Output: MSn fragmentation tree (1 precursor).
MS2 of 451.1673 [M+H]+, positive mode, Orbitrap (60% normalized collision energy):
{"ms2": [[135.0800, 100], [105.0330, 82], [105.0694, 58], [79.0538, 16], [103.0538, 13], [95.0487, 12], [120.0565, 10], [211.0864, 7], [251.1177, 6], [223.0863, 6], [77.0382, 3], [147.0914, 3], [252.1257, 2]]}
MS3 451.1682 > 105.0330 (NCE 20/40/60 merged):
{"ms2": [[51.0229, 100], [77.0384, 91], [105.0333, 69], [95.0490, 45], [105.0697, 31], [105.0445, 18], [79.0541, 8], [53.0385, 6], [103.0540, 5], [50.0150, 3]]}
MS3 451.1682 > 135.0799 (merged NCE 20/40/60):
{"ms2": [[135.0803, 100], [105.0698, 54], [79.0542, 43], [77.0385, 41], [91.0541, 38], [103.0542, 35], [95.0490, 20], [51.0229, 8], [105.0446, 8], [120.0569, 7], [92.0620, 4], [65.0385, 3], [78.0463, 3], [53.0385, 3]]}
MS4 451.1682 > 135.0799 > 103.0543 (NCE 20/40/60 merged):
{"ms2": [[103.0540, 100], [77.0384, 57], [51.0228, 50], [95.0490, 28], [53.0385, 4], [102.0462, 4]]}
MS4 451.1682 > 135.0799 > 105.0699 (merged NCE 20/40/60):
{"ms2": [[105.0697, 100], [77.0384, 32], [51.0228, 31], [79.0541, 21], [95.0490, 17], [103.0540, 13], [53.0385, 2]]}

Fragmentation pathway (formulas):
C25H27N2O4S+ -(C18H22N2O3S)-> C7H5O+
C25H27N2O4S+ -(C16H16N2O3S)-> C9H11O+ -(CH4O)-> C8H7+
C25H27N2O4S+ -(C16H16N2O3S)-> C9H11O+ -(CH2O)-> C8H9+
Q: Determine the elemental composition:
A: C25H26N2O4S
Q: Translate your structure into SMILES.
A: COc1ccc(CCS(=O)(=O)Nc2ccc3c(c2)N(C(=O)c2ccccc2)CCC3)cc1
